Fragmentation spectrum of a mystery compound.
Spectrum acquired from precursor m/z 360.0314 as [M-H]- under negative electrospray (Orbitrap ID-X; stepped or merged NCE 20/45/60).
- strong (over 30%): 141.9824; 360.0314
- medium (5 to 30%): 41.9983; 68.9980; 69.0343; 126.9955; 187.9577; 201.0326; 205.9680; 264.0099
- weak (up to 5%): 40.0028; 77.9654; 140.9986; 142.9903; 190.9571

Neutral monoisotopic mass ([M-H]-): 360.0314 + 1.0073 = 361.0387 Da
Note: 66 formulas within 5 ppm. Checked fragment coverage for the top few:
C14H16ClNO6S 0.0 ppm, 99%
C13H16NO7PS +0.5 ppm, 99%
C9H13F2N3O8S -1.3 ppm, 99%
C9H17Cl2N5O4S +2.3 ppm, 99%
C10H14F3N3O4S2 +2.5 ppm, 99%
Fragment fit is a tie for C14H16ClNO6S and C13H16NO7PS. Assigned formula C14H16ClNO6S (0.0 ppm, RDBE 7).
Fragment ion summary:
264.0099 C9H11ClNO4S-, loss of C5H4O2
205.9680 C6H5ClNO3S-, loss of C8H10O3
190.9571 C6H4ClO3S-, loss of C8H11NO3
187.9577 C6H3ClNO2S-, loss of C8H12O4
126.9955 C6H4ClO-, loss of C8H11NO5S
69.0343 C4H5O-, loss of C10H10ClNO5S
68.9980 C3HO2-, loss of C11H14ClNO4S
41.9983 CNO-, loss of C13H15ClO5S; cyanate
For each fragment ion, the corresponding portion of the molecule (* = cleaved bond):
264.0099 *NS(=O)(=O)c1cc(Cl)ccc1OCCOC
205.9680 *NS(=O)(=O)c1cc(Cl)ccc1O*
190.9571 *Oc1ccc(Cl)cc1S(*)(=O)=O
187.9577 *NS(=O)(=O)c1cc(Cl)ccc1*
Result: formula C14H16ClNO6S, SMILES COCCOc1ccc(Cl)cc1S(=O)(=O)NC(=O)C1=COCC1
